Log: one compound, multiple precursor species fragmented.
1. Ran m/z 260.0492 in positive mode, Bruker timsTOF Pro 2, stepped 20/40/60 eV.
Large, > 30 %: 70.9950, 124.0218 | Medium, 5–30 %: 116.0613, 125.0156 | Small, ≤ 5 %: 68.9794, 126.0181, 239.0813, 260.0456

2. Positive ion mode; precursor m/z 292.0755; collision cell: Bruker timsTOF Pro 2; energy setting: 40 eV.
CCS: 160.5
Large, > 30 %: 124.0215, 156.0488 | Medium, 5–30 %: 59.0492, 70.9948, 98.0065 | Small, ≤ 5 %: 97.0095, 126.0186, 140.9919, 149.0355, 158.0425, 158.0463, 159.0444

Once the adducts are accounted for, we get 291.0681 from 260.0492 as [M+H-CH3OH]+, 291.0682 from 292.0755 as [M+H]+.
Determine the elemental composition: C13H13N3O3S. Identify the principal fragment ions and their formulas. from the [M+H-CH3OH]+ precursor, 124.0218 C6H6NS+; 68.9794 C3HS+. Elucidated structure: COC(C)c1nc(Cn2c(=O)oc3cccnc32)cs1.
